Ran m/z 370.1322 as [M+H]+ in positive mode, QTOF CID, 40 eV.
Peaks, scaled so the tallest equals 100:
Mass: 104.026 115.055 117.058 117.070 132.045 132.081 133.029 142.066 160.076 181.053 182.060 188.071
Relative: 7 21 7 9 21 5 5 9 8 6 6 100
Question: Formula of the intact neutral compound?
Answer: C20H20ClN3O2
Question: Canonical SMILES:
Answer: CN1CCN(C(=O)c2cccc(C(=O)NC3CC3)c2)c2cc(Cl)ccc21
